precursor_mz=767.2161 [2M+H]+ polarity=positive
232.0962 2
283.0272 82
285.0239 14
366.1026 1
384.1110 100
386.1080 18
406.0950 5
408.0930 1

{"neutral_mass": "383.1037", "formula": "C20H18ClN3O3", "groups": "amide, alcohol, benzene ring, piperidine, aryl chloride", "smiles": "O=C(c1ccccc1-c1nc(-c2cccc(Cl)c2)no1)N1CCCC(O)C1", "name": "1-{2-[3-(3-chlorophenyl)-1,2,4-oxadiazol-5-yl]benzoyl}piperidin-3-ol", "instrument": "Bruker timsTOF Pro 2", "collision_energy": "40 eV", "ccs": "260.4"}
